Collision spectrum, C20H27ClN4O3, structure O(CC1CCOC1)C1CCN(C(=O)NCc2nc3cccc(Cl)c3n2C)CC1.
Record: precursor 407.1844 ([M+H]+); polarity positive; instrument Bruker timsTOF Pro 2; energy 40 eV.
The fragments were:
222.044:100[C10H9ClN3O+] 179.038:70[C9H8ClN2+] 84.081:7[C5H10N+] 186.150:7[C10H20NO2+]
